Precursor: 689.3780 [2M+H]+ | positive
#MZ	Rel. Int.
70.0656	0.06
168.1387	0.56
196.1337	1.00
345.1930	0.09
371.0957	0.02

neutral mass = 344.1848
formula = C18H24N4O3
fragments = 345.1930 C18H25N4O3+, 196.1337 C11H18NO2+, 168.1387 C10H18NO+, 70.0656 C4H8N+
smiles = CC(C)(C)CC(=O)N1CCCC1C(=O)Nc1ccc2[nH]c(=O)[nH]c2c1
instrument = Bruker timsTOF Pro 2
collision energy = 40 eV
ccs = 260.7
